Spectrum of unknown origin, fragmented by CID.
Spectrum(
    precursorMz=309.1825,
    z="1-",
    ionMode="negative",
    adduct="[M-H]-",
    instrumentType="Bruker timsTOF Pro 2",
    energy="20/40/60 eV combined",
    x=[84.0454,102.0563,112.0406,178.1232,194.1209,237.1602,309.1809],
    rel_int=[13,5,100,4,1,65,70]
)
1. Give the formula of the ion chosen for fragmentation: C16H25N2O4-
2. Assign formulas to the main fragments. 237.1602 C13H21N2O2-, 178.1232 C11H16NO-, 112.0406 C5H6NO2-, 102.0563 C4H8NO2-, 84.0454 C4H6NO-
3. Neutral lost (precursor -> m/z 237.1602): C3H4O2
4. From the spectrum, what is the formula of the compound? C16H26N2O4
5. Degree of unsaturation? 5
6. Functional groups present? carboxylic acid; amide; lactam
7. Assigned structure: CC1CCC(N2CC(C(=O)N(C)CCC(=O)O)CC2=O)CC1
